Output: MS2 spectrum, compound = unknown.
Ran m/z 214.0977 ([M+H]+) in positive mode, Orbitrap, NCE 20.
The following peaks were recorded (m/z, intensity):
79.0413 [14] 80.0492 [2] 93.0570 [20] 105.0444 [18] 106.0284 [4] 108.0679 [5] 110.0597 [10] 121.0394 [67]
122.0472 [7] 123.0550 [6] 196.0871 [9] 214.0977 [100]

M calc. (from [M+H]+): 214.0977 - 1.0073 = 213.0904 Da
2 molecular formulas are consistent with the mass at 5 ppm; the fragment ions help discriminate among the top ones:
C12H11N3O +1.0 ppm, 94%
C9H12FN3O2 -4.4 ppm, 94%
Equal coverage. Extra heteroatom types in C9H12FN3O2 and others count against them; C12H11N3O stands (+1.0 ppm, RDBE 9).
Can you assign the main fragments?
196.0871 C12H10N3+, loss of water (H2O)
121.0394 C6H5N2O+, loss of C6H7N
105.0444 C6H5N2+, loss of C6H7NO
93.0570 C6H7N+, loss of C6H5N2O
79.0413 C5H5N+, loss of C7H7N2O
Here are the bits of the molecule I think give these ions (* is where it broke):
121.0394 *NC(=O)c1ccncc1
105.0444 *NNc1ccccc1
93.0570 *Nc1ccccc1
79.0413 *c1ccncc1
The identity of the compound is O=C(NNc1ccccc1)c1ccncc1, formula C12H11N3O.
What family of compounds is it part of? Pyridinecarboxylic acids and derivatives
